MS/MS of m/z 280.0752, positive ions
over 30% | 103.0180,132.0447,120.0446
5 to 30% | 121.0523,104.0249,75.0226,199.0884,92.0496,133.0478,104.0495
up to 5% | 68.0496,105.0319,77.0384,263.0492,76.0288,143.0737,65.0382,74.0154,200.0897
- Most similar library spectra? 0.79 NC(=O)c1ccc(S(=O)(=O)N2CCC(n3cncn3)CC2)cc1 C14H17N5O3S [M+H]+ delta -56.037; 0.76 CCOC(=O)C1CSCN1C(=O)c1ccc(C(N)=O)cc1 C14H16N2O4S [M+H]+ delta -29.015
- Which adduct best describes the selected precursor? [M+H]+
- Possible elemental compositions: C12H13N3O3S (+0.6 ppm), C7H16F2NO6P (-1.5 ppm), C11H15ClFNO4 (+2.0 ppm); 41 CHNOPSFCl formulas within 10 ppm
- Best-fit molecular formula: C12H13N3O3S
- Any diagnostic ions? 77.0384 = phenyl
- Rings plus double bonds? 8
- Functional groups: amide, nitrile, sulfonamide, benzene ring
- Can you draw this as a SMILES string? CC1(C#N)CN(S(=O)(=O)c2ccc(C(N)=O)cc2)C1
- Which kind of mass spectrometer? Bruker timsTOF Pro 2
- Energy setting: 40 eV
- Collision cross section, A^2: 157.3
